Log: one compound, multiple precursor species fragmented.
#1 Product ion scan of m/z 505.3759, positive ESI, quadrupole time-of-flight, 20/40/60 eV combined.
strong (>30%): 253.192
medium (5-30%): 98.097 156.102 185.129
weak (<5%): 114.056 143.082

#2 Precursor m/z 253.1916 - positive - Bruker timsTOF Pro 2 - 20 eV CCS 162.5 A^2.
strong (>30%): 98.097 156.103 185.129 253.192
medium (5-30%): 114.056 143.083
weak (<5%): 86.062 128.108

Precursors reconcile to 252.1843 from 505.3759 as [2M+H]+; 252.1843 from 253.1916 as [M+H]+.
- Based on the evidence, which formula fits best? C14H24N2O2
- Identify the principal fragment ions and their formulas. from the [2M+H]+ precursor, 253.192 C14H25N2O2+, 185.129 C9H17N2O2+, 156.102 C8H14NO2+, 143.082 C6H11N2O2+, 98.097 C6H12N+
- Predicted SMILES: CC(C)N(C)C(=O)C1CC(=O)N(C2CCCC2)C1
